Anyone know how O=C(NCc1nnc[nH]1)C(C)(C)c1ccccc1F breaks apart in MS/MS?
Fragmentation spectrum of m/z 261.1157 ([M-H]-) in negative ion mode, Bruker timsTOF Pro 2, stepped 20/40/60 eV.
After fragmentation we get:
```
[144.0470, 33]
[145.0537, 216]
[160.0768, 999]
[241.1095, 152]
```
Ion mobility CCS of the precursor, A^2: 165.8
